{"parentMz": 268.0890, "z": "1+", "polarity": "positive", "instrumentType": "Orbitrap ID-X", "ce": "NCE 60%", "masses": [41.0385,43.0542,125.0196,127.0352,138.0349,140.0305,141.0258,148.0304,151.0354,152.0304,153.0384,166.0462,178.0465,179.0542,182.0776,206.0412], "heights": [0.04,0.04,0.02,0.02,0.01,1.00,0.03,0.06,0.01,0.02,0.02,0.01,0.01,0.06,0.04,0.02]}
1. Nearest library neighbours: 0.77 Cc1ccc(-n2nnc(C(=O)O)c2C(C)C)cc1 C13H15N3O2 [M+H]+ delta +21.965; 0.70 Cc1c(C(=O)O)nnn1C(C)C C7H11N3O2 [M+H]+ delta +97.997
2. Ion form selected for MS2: [M+H]+
3. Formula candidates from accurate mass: C12H11F2N3O2 (-0.8 ppm), C9H15ClF5N (+1.5 ppm), C7H17N5O2S2 (-2.4 ppm); 12 CHNOPSFCl formulas within 5 ppm
4. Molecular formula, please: C12H11F2N3O2
5. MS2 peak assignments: 43.0542 C3H7+; 41.0385 C3H5+
6. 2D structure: CC(C)c1c(C(=O)O)nnn1-c1ccc(F)cc1F
